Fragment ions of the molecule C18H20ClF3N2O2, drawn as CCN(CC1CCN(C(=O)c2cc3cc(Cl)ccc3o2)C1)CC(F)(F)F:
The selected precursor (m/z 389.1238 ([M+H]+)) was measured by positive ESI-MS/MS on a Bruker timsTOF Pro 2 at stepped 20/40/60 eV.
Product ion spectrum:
**high, >30%** 389.125 [C18H21ClF3N2O2+] 178.990 [C9H4ClO2+] 140.069 [C5H9F3N+]
**mid, 5-30%** 123.000 112.037 [C3H5F3N+] 262.064 [C14H13ClNO2+]
**low, <5%** 92.031 [C3H4F2N+]
CCS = 185.9
